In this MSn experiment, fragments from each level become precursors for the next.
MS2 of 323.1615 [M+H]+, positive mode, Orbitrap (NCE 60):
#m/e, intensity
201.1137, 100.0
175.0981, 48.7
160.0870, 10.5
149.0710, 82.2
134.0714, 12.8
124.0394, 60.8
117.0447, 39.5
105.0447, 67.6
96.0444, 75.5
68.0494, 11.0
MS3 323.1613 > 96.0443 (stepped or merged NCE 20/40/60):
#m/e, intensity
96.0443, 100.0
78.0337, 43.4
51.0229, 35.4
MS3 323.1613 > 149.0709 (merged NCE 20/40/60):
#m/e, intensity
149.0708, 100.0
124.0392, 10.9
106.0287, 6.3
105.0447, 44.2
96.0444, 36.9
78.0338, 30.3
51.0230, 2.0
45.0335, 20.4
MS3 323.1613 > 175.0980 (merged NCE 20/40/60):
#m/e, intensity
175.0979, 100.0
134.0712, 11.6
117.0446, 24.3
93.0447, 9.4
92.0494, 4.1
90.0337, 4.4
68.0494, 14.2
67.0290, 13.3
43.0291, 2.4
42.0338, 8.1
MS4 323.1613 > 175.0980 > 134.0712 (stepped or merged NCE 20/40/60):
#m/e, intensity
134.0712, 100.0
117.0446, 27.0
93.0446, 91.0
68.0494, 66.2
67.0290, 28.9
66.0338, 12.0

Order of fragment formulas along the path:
C17H19N6O+ -(C9H10N4)-> C8H9N2O+
C17H19N6O+ -(C8H8N2O)-> C9H11N4+ -(C2H3N)-> C7H8N3+
Provide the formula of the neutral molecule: C17H18N6O
In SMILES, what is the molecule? Cc1nc(NCCNC(=O)c2ccccn2)cc(-n2cccc2)n1
